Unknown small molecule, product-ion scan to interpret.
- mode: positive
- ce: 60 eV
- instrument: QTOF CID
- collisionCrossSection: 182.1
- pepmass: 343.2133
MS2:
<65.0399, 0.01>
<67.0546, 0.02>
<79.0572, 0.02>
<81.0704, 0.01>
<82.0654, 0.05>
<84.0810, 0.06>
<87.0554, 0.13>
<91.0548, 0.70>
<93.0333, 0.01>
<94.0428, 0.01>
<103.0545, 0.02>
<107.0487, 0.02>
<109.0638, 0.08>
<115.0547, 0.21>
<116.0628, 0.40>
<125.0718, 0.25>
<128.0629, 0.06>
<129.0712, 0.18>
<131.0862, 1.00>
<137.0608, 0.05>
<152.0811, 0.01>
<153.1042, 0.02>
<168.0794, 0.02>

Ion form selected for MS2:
[M+H]+
So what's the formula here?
C19H26N4O2
Name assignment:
N-[(2,3-dihydro-1H-inden-5-yl)methyl]-4-(2-oxoimidazolidin-1-yl)piperidine-1-carboxamide
Canonical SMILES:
c1c(CNC(=O)N2CCC(N3CCNC3=O)CC2)ccc2c1CCC2
